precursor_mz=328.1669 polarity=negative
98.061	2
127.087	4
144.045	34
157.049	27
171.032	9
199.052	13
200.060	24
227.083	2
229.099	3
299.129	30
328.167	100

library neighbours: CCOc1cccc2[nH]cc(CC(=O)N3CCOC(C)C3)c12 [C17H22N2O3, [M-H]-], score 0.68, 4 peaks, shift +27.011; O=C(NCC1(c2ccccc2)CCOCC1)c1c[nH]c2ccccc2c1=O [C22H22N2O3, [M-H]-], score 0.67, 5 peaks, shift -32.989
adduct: [M-H]-
candidate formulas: C18H23N3O3 (+0.7 ppm), C11H23N9OS (-1.4 ppm), C12H25F2N3O5 (-6.2 ppm), C16H20FN7 (-6.8 ppm), C10H24FN5O6 (+9.5 ppm); 35 CHNOPSFCl formulas within 10 ppm
formula: C18H23N3O3
fragments: 299.129 C16H17N3O3-, 200.060 C11H8N2O2-, 144.045 C9H6NO-
groups: amide; benzene ring; indole
smiles: C(C(=O)N1CC(C(=O)NCC)C1)c1c[nH]c2cccc(OCC)c12
instrument: Bruker timsTOF Pro 2
collision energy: 20/40/60 eV combined
ccs: 174.4
